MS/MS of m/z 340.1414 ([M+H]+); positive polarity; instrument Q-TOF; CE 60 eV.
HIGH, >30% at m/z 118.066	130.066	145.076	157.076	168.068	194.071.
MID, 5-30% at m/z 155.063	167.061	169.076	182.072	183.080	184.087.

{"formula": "C17H17N5O3", "smiles": "COCC(=O)N1CCc2c(Nc3ncnc4onc(C)c34)cccc21"}
